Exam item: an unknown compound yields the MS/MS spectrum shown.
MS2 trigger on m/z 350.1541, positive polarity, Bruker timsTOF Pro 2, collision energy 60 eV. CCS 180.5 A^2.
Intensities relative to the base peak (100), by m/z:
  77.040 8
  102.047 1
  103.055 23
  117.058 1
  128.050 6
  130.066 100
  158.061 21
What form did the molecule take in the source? [M+H]+
Give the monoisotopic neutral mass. 349.1460
Can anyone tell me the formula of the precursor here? C17H24N3O3S+
Major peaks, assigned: 158.061 C10H8NO+, 130.066 C9H8N+, 128.050 C9H6N+, 77.040 C6H5+
Peak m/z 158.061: C10H8NO+
Fragment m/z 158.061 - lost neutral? C7H16N2O2S
Can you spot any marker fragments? 77.040 = phenyl
Give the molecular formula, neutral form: C17H23N3O3S
Sum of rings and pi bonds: 8
What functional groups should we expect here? amide; sulfonamide; benzene ring; indole; piperidine
Best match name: N-[(1-methanesulfonylpiperidin-4-yl)methyl]-1-methyl-1H-indole-4-carboxamide
Propose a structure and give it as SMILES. Cn1ccc2c(C(=O)NCC3CCN(S(C)(=O)=O)CC3)cccc21
